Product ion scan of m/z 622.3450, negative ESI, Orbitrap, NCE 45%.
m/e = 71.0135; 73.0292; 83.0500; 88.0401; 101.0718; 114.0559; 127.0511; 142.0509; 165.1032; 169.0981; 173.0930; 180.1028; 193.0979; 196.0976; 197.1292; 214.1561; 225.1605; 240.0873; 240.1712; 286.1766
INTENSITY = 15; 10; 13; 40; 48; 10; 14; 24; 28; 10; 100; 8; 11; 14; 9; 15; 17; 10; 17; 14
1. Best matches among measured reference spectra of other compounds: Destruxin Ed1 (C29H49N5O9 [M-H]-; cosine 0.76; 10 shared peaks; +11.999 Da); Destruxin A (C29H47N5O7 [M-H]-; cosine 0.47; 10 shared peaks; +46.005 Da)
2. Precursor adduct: [M-H]-
3. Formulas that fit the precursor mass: C30H49N5O9 (-1.2 ppm), C39H49ClF3N (+2.7 ppm), C26H48F3N9O3S (-4.8 ppm), C24H51F2N5O11 (-4.9 ppm); 170 CHNOPSFCl formulas within 5 ppm
4. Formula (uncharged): C30H49N5O9
5. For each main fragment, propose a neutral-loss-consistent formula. 73.0292 C3H5O2-, 71.0135 C3H3O2-
6. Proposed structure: CN1C(=O)C(C(C)CC)NC(=O)C2CCCN2C(=O)C(CC(C)C(=O)O)OC(=O)CCNC(=O)C(C)N(C)C(=O)C1C(C)C
7. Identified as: Destruxin D
8. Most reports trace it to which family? Clavicipitaceae
